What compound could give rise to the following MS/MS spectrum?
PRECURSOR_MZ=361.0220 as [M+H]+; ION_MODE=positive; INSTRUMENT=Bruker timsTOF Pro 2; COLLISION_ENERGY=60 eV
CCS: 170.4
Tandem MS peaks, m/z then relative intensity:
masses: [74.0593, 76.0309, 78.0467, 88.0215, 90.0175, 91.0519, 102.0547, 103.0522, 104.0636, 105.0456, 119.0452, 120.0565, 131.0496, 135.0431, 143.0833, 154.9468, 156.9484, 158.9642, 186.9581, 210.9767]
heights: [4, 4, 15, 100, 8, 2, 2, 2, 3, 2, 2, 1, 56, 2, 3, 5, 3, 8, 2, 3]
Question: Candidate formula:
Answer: C13H17BrN2O3S
Question: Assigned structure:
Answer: O=C(NCC(O)COc1ccccc1Br)C1CSCN1
